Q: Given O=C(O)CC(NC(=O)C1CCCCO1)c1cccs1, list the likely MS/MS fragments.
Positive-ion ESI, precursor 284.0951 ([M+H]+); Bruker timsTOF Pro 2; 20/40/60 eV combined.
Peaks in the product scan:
ProductMz, intensity, assignment
78.0454, 5, C6H6+
85.0103, 11, C4H5S+
85.0651, 37, C5H9O+
113.0063, 100, 
130.0799, 5, 
130.0875, 13, C6H12NO2+
132.0847, 6, 
155.0159, 36, C7H7O2S+
